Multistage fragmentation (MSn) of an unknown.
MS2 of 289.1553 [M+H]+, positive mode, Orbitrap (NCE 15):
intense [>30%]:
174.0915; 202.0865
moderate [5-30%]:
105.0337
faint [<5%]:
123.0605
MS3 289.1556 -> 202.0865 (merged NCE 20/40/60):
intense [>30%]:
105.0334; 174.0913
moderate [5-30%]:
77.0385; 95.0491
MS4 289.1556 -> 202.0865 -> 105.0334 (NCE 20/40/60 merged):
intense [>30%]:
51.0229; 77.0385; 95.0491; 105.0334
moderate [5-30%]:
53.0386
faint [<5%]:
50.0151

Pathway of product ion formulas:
C16H21N2O3+ -(C4H9NO)-> C12H12NO2+ -(C5H7NO)-> C7H5O+
Q: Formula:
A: C16H20N2O3
Q: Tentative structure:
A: O=C(C1CCCN1C(=O)c1ccccc1)N1CCOCC1
